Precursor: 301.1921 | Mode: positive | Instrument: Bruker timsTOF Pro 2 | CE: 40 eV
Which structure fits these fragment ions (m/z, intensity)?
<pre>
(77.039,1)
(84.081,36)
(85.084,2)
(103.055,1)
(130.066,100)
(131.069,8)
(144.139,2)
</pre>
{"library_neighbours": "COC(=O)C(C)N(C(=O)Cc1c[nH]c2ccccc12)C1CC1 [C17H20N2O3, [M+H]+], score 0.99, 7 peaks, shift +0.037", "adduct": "[M+H]+", "formula": "C18H24N2O2", "fragments": "130.066 C9H8N+; 84.081 C5H10N+", "smiles": "CCCOC1CCCN(C(=O)Cc2c[nH]c3ccccc23)C1"}
